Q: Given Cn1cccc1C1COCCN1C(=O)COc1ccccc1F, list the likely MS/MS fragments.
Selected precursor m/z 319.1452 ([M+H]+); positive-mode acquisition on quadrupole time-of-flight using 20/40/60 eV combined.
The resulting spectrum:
strong (>30%): 85.0527 [C4H7NO+] 124.0762 [C7H10NO+] 196.0776 [C10H11FNO2+] 238.0879 [C12H13FNO3+]
medium (5-30%): 77.0394 94.0661 96.0812 [C6H10N+] 97.0451 [C6H6F+] 98.0605 [C5H8NO+] 125.0401 [C7H6FO+] 127.0634 [C6H9NO2+] 148.0764 176.0710 [C10H10NO2+]
weak (<5%): 82.0655 [C5H8N+] 86.0605 [C4H8NO+] 95.0302 [C6H4F+]
